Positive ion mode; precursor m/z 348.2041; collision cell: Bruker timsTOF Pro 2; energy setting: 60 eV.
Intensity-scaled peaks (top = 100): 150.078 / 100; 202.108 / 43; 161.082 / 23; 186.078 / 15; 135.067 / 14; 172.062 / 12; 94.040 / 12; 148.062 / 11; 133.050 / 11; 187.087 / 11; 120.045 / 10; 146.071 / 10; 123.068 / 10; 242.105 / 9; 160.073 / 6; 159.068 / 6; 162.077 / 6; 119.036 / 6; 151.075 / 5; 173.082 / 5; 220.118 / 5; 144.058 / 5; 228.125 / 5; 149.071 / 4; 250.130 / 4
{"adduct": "[M+H]+", "fragments": "186.078 C9H8N5+, 172.062 C8H6N5+, 150.078 C6H8N5+, 148.062 C6H6N5+, 135.067 C6H7N4+", "formula": "C17H25N5O3", "groups": "alcohol; aniline nitrogen; imidazole; pyrimidine", "smiles": "CCOC1CC(N(C)c2ncnc3c2ncn3CC2(CO)COC2)C1"}
